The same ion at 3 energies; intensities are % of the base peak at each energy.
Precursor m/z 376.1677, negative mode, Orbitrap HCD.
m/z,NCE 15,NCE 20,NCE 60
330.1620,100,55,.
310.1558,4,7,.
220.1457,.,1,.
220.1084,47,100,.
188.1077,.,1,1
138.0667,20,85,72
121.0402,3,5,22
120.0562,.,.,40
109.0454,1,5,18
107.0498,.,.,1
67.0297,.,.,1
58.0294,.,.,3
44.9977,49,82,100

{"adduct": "[M+HCOO]-", "fragments": "330.1620 C18H21FN3O2-, 220.1084 C11H14N3O2-, 138.0667 C6H8N3O-, 121.0402 C6H5N2O-, 120.0562 C6H6N3-, 109.0454 C7H6F-", "formula": "C18H22FN3O2", "smiles": "O=C(CCc1cnc[nH]1)N1CCC(O)(Cc2ccccc2F)CC1"}
